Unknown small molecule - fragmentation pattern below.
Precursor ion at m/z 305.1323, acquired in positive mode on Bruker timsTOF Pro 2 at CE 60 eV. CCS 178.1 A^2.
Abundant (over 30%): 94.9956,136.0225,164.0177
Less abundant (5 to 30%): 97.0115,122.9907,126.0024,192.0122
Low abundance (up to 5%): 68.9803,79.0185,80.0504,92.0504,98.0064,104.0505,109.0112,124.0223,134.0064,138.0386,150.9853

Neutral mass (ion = [M+H]+): 305.1323 - 1.0073 = 304.1250 Da.
Formula: C16H20N2O2S, +1.6 ppm, RDBE 8 (one of 42 candidates at 10 ppm).
Assigned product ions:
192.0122 C9H6NO2S+, loss of C7H15N
164.0177 C8H6NOS+, loss of C8H15NO
136.0225 C7H6NS+, loss of C9H15NO2
98.0064 C4H4NS+, loss of C12H17NO2
Structure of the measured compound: 4-[4-(3-tert-butylazetidine-1-carbonyl)furan-2-yl]-2-methyl-1,3-thiazole, C16H20N2O2S, Cc1nc(-c2cc(C(=O)N3CC(C(C)(C)C)C3)co2)cs1.
